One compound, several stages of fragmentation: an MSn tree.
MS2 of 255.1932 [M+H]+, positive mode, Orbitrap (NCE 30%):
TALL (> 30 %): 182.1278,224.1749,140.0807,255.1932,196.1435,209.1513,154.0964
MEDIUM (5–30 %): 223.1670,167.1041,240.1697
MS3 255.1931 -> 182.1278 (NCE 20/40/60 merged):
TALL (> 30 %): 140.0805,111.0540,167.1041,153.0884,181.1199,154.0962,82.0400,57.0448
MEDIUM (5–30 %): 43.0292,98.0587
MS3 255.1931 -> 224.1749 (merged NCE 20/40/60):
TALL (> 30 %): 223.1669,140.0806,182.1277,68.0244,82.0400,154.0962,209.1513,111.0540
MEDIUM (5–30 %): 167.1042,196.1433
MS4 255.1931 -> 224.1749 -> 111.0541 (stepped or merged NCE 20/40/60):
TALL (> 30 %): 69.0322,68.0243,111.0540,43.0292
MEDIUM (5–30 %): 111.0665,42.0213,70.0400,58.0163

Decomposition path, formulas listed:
C11H23N6O+ -(CH3O)-> C10H20N6+
Q: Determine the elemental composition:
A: C11H22N6O
Q: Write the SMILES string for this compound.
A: CN(OC)c1nc(NCCC)nc(NCCC)n1
